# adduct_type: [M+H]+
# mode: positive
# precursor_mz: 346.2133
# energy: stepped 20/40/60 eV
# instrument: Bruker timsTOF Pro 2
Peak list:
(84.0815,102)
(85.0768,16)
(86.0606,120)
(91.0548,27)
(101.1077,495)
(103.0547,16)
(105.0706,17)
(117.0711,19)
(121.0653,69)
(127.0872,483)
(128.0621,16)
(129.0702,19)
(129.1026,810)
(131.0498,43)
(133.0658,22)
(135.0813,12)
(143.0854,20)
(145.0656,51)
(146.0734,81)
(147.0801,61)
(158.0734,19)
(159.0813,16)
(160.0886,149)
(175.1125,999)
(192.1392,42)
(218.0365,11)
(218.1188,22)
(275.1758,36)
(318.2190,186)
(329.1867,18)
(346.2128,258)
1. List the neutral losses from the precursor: CO (carbon monoxide) to 318.2190
2. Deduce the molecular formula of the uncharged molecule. C19H27N3O3
3. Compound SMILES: COc1ccc2c(c1)CCCC2CNC(=O)N1CCCNC(=O)C1C
